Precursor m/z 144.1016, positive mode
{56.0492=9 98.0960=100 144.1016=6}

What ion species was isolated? [M+H]+
From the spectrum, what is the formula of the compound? C7H13NO2
Identify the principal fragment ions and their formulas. 98.0960 C6H12N+, 56.0492 C3H6N+
Resolved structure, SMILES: C1C(C)CCNC1C(=O)O
What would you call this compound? 4-methylpiperidine-2-carboxylic acid
Instrument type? Orbitrap ID-X
CE: NCE 30
